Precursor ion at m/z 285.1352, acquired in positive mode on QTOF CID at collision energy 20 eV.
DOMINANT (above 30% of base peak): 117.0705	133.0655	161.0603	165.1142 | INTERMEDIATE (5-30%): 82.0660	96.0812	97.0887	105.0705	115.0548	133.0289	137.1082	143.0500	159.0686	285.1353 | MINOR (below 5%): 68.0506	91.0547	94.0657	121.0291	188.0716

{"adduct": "[M+H]+", "neutral_mass": "284.1273", "candidate_formulas": "C9H22Cl2N6 (-1.3 ppm), C15H16N4O2 (+2.1 ppm), C7H21ClN8S (-6.7 ppm), C8H13FN10O (+7.5 ppm); 25 CHNOPSFCl formulas within 10 ppm", "formula": "C15H16N4O2", "fragments": "161.0603 C10H9O2+; 133.0655 C9H9O+; 117.0705 C9H9+", "smiles": "C1CC1Oc1ccccc1C(=O)N1CC(n2ccnn2)C1"}
